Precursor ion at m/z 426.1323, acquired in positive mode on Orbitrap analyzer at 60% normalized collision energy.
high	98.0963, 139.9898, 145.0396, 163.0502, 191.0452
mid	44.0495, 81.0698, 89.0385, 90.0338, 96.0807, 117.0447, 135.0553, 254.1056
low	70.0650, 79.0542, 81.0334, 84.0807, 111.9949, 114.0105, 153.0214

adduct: [M+H]+
formula: C21H20ClN5O3
smiles: O=C(NCC1CCCN(C(=O)c2n[nH]c3ccccc3c2=O)C1)c1ccncc1Cl
